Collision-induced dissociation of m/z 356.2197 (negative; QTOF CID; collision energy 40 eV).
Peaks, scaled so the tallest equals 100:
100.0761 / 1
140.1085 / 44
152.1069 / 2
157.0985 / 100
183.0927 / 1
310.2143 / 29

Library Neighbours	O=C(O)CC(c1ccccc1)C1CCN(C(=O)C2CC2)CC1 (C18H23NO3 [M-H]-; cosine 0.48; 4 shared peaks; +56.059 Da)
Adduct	[M+HCOO]-
Neutral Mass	311.2209
Formula	C16H29N3O3
Fragments	310.2143 C16H28N3O3-, 157.0985 C7H13N2O2-, 140.1085 C8H14NO-
Smiles	CCCNC(=O)C1CCCN(CC(=O)NC2CCOCC2)C1
